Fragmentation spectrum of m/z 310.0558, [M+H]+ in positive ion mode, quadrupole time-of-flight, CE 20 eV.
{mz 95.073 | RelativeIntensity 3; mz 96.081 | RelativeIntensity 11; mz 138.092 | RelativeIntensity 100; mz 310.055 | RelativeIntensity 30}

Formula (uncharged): C13H16BrN3O
What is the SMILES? Cc1noc(C)c1C(C)CNc1ccc(Br)cn1
